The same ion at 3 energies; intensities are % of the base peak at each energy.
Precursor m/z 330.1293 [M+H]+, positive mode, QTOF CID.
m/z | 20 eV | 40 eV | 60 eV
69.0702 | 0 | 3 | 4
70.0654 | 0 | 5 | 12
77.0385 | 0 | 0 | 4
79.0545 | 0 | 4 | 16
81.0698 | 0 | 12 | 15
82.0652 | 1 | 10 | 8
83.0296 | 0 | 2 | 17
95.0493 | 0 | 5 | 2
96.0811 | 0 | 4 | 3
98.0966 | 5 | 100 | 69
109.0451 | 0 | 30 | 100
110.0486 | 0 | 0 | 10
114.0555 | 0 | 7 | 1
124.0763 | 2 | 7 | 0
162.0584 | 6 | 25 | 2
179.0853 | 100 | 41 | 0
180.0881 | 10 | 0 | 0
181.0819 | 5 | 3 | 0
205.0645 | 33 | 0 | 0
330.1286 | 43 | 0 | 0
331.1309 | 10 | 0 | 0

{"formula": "C14H20FN3O3S", "smiles": "N(Cc1cccc(F)c1)C(=O)N1CCC(CS(N)(=O)=O)CC1"}
